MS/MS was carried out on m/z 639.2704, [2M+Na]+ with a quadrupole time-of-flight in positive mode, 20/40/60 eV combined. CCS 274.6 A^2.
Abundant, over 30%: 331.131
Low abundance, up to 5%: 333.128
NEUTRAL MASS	308.1404
FORMULA	C15H21ClN4O
